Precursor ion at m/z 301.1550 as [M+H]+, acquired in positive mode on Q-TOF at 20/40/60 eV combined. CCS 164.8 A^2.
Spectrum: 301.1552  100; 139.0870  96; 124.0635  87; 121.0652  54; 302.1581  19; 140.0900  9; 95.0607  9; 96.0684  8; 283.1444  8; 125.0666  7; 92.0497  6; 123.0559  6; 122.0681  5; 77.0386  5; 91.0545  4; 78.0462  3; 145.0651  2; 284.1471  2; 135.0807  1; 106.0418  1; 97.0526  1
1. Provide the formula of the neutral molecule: C17H20N2O3
2. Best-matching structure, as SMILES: c1(CCC(=O)Nc2nc(C)ccc2OC)ccc(OC)cc1
